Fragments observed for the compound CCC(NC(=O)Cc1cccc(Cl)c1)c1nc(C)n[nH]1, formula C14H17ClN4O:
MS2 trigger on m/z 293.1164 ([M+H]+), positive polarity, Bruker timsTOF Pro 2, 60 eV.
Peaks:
- 125.016/100%
- 124.087/100%
- 96.056/61%
- 89.039/29%
- 83.060/13%
- 99.000/13%
- 68.049/7%
- 84.056/6%
- 98.070/3%
